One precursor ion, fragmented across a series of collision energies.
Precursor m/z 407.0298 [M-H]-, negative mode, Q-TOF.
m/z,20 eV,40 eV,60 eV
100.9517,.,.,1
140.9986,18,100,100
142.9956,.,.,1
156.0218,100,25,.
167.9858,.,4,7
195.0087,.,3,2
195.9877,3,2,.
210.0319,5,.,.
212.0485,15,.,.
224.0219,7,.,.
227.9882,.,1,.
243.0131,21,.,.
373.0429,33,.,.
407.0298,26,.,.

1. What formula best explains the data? C18H17ClN2O3S2
2. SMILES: COc1ccc(NC(=O)C(C)SCc2csc(-c3ccco3)n2)cc1Cl
